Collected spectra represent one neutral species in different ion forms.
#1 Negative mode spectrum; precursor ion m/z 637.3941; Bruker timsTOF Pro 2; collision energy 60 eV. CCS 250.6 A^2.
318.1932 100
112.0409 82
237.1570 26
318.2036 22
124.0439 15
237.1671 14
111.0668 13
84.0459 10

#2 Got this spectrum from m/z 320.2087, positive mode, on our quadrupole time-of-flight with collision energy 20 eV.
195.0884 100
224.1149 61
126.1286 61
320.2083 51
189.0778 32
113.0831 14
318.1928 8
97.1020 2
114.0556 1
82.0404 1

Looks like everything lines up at 319.2007 from 637.3941 as [2M-H]-; 319.2014 from 320.2087 as [M+H]+ neutral.
{"formula": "C16H25N5O2", "fragments": "from the [2M-H]- precursor, 318.1932 C16H24N5O2-; 112.0409 C5H6NO2-; 111.0668 C4H7N4-; 84.0459 C4H6NO-", "smiles": "CC1CCC(N2CC(C(=O)N(C)Cc3nnc[nH]3)CC2=O)CC1"}
